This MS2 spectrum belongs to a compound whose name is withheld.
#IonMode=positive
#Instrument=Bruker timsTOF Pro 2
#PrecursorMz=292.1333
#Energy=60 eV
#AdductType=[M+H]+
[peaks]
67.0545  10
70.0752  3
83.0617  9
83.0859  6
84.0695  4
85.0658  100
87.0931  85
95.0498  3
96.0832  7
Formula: C11H21N3O4S
Smiles: O=C(C1CCCCO1)N1CCN(S(=O)(=O)NC)CC1
